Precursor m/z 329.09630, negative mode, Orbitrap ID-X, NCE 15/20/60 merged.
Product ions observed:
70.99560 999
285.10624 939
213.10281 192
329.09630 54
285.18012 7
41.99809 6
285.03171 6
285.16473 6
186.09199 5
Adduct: [M-H]-
Neutral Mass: 330.1038
Fragments: 285.10624 C16H17N2OS-
Neutral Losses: CO2 (carbon dioxide) to 285.10624
Formula: C17H18N2O3S
Rdbe: 10
Groups: carboxylic acid, amide, benzene ring, thiazole
Smiles: Cc1nc(CNC(=O)C2CCCc3ccccc32)sc1C(=O)O
